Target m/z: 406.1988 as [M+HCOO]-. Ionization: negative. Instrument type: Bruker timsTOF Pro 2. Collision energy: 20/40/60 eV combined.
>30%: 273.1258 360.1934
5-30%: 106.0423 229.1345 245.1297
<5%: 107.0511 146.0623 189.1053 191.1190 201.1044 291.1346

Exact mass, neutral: 361.2002. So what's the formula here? C19H27N3O4. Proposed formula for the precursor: C20H28N3O6-. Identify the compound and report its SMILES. O=C(CCC(=O)N1CCN(Cc2cccc(O)c2)CC1)N1CCOCC1.
